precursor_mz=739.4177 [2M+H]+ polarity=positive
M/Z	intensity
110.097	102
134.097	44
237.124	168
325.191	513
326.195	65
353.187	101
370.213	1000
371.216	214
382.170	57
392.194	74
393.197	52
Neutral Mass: 369.2052
Formula: C21H27N3O3
Fragments: 370.213 C21H28N3O3+; 353.187 C21H25N2O3+; 325.191 C20H25N2O2+; 237.124 C12H17N2O3+; 110.097 C7H12N+
Smiles: Cc1cccc(N2CC(C(=O)N3CC4CCCC4C3C(N)=O)CC2=O)c1C
Instrument: Bruker timsTOF Pro 2
Collision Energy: 40 eV
Ccs: 265.9
